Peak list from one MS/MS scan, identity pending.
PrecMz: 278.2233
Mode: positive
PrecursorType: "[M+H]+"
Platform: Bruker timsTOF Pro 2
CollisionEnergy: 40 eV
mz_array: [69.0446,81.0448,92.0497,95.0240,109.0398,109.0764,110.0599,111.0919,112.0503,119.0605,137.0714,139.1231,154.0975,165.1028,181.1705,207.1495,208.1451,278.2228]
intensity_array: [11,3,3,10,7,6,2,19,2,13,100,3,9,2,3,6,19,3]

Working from [M+H]+: M = 278.2233 - 1.0073 = 277.2160 Da.
6 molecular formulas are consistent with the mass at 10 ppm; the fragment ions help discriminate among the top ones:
C13H28FN3O2 -1.9 ppm, 0%
C16H27N3O +2.2 ppm, 100%
C9H24FN9 +7.8 ppm, 15%
Peak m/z 181.1705 is consistent with C11H21N2+, a subformula of C16H27N3O but not of C9H24FN9.
Scoring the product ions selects C16H27N3O (mass error +2.2 ppm, RDBE 5).
Consistent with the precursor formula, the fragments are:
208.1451 C11H18N3O+, loss of C5H10
154.0975 C7H12N3O+, loss of C9H16
137.0714 C7H9N2O+, loss of C9H19N
119.0605 C7H7N2+, loss of C9H21NO
111.0919 C6H11N2+, loss of C10H17NO
Best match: N-(cyclopropylmethyl)-1-(3-methylbutyl)-5-(propan-2-yl)-1H-pyrazole-4-carboxamide (C16H27N3O), SMILES CC(C)CCn1ncc(C(=O)NCC2CC2)c1C(C)C
